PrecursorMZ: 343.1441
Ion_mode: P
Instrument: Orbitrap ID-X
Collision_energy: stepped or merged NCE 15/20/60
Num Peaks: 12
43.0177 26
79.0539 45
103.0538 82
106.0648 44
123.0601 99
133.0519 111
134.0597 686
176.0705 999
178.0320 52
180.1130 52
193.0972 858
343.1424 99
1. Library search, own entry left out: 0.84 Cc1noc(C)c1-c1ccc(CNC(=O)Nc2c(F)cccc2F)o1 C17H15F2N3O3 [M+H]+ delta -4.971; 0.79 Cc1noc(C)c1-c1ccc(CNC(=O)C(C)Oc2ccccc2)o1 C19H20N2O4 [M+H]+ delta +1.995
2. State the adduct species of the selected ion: [M+H]+
3. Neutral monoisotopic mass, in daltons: 342.1380
4. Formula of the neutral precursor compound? C19H19FN2O3
5. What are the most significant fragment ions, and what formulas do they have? 193.0972 C10H13N2O2+; 176.0705 C10H10NO2+; 134.0597 C8H8NO+; 133.0519 C8H7NO+; 123.0601 C8H8F+
6. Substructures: amide; benzene ring; furan; aryl fluoride
7. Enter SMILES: Cc1noc(C)c1-c1ccc(CNC(=O)CCc2ccccc2F)o1
